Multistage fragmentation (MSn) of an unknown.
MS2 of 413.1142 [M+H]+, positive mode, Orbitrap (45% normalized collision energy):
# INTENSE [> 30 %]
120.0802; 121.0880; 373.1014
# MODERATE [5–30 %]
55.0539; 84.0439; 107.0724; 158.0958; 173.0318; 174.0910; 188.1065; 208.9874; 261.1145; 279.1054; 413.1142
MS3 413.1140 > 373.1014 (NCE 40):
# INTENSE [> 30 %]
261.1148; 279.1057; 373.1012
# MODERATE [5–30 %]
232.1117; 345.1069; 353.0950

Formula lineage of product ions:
C19H20F3N2O3S+ -(F2H2)-> C19H18FN2O3S+
formula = C19H19F3N2O3S
smiles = Cc1ccc(N2CC(CNS(=O)(=O)c3cccc(C(F)(F)F)c3)CC2=O)cc1
